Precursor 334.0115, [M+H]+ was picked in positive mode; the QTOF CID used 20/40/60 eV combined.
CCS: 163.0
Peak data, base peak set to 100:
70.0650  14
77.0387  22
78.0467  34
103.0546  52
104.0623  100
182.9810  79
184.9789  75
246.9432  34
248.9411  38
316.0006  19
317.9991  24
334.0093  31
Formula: C12H16BrNO3S
Smiles: c1(C)cc(Br)c(C)cc1S(=O)(=O)N1CCC(O)C1
